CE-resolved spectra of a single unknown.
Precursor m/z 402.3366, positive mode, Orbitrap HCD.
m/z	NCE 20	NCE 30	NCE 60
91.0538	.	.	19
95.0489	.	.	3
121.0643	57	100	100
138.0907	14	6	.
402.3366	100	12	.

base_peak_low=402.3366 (C26H44NO2+); base_peak_high=121.0643 (C8H9O+)
adduct: [M+H]+
formula: C26H43NO2
class: Benzenoids / Phenol ethers
name: (9Z)-N-[(3-Methoxyphenyl)methyl]-9-octadecenamide
smiles: CCCCCCCCC=CCCCCCCCC(=O)NCc1cccc(OC)c1
